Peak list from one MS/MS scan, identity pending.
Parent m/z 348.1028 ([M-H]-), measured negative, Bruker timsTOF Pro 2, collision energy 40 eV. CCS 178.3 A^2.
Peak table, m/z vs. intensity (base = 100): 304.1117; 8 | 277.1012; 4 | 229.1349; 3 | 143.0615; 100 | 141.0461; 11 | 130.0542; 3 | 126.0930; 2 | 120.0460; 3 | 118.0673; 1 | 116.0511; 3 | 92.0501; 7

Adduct [M-H]- -> M = 348.1028 + 1.0073 = 349.1101 Da
Of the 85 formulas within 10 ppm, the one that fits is C16H19N3O4S (+1.3 ppm, RDBE 9).
Peak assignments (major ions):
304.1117 C15H18N3O2S-, loss of carbon dioxide (CO2)
143.0615 C9H7N2-, loss of C7H11NO4S
141.0461 C9H5N2-, loss of C7H13NO4S
Fragment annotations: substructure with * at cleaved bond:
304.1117 *CC1CCCCN1S(=O)(=O)c1cnn(-c2ccccc2)c1
143.0615 *c1cnn(-c2ccccc2)c1
141.0461 *c1cnn(-c2ccccc2)c1
Identified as O=C(O)CC1CCCCN1S(=O)(=O)c1cnn(-c2ccccc2)c1 (molecular formula C16H19N3O4S).
